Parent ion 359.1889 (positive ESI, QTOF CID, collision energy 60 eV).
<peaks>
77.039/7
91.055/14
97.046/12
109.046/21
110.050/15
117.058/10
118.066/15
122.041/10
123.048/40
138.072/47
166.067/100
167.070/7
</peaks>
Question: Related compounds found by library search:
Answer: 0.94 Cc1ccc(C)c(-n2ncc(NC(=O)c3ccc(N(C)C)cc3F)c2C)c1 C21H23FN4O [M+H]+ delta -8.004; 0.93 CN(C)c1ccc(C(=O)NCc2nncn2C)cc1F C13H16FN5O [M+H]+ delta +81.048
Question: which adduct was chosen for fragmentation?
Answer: [M+H]+
Question: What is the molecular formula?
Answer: C19H23FN4O2
Question: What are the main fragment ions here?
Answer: 166.067 C9H9FNO+, 138.072 C8H9FN+, 123.048 C7H6FN+, 118.066 C8H8N+, 109.046 C7H6F+
Question: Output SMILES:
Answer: CN(C)c1ccc(C(=O)NCc2cccc(N3CCOCC3)n2)cc1F
